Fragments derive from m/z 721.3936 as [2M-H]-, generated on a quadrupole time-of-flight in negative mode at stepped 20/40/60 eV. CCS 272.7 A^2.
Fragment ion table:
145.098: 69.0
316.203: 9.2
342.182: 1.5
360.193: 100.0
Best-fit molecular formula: C19H27N3O4
Which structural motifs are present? carboxylic acid, amide, lactam, tertiary amine, benzene ring
Candidate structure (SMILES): Cc1ccc(N2CCC(C(=O)N(CCN(C)C)CC(=O)O)C2=O)cc1C
